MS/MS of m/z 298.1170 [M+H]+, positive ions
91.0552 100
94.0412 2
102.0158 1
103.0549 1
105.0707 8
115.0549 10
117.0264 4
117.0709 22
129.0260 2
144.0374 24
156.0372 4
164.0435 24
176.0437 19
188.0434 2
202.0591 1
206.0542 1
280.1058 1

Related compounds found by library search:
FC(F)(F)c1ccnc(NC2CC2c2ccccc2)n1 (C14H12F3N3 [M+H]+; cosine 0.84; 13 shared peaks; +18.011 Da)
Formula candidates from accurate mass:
C10H16N7O2P (-2.0 ppm), C14H14F3N3O (+2.8 ppm), C10H21FN3O2PS (+7.1 ppm), C9H17F2N5O2S (+8.8 ppm); 33 CHNOPSFCl formulas within 10 ppm
What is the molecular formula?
C14H14F3N3O
What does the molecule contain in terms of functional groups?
alcohol, benzene ring, pyrimidine, trifluoromethyl
Compound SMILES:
OCC(Cc1ccccc1)Nc1nccc(C(F)(F)F)n1
Which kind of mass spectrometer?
Bruker timsTOF Pro 2
Which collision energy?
40 eV
Collision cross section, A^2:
164.2
